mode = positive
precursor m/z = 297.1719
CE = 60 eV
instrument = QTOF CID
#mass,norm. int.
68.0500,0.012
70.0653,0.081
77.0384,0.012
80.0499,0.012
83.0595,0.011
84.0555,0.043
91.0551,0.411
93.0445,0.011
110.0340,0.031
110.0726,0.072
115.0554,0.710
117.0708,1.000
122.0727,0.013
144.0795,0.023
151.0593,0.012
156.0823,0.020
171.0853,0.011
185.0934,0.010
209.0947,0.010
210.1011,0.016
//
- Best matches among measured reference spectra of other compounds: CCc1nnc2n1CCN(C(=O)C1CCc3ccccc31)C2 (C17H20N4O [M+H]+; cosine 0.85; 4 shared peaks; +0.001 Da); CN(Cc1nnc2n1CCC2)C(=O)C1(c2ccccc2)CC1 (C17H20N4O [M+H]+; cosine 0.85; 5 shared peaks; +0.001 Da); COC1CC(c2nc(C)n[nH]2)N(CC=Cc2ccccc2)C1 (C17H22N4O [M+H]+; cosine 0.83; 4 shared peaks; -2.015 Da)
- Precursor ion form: [M+H]+
- Give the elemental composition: C17H20N4O
- Any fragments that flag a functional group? 70.0653 = pyrrolinium (proline/pyrrolidine immonium)
- SMILES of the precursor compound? O=C(Nc1ccn(C2CCNC2)n1)C1(c2ccccc2)CC1
